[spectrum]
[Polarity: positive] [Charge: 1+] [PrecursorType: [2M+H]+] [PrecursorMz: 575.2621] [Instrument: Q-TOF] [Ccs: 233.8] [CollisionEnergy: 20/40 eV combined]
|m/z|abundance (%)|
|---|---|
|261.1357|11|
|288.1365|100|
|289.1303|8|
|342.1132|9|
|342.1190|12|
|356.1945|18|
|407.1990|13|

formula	C15H17N3O3
